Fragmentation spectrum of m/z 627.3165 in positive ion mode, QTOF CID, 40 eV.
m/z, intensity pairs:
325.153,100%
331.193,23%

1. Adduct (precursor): [2M+Na]+
2. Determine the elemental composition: C17H22N2O3
3. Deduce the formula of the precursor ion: C34H44N4NaO6+
4. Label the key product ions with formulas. 325.153 C17H22N2NaO3+
